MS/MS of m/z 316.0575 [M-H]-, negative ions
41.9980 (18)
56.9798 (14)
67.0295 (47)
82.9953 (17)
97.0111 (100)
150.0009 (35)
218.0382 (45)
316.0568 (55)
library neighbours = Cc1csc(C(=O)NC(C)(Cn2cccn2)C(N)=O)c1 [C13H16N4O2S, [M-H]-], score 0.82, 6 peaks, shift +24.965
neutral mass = 317.0657
formula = C15H15N3OS2
smiles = Cc1csc(C(=O)NCC(c2ccsc2)n2cccn2)c1
instrument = Orbitrap ID-X
collision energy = stepped or merged NCE 20/30/60
